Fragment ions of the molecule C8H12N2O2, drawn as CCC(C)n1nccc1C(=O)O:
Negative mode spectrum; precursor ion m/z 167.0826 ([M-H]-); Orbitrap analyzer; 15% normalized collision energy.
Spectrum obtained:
peak	m/z	rel. int.
1	67.0297	999
2	167.0825	110
3	123.0926	87
4	96.0816	51
